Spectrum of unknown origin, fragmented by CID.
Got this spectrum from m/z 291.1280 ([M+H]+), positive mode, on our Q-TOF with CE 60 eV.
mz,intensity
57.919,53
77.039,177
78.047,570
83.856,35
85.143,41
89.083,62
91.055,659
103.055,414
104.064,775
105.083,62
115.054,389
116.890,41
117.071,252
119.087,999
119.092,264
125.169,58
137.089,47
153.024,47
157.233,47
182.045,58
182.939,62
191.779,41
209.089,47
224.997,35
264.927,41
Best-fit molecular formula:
C14H18N4OS
What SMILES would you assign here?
Cc1ccc(C)c(CSc2nnc(C)n2CC(N)=O)c1
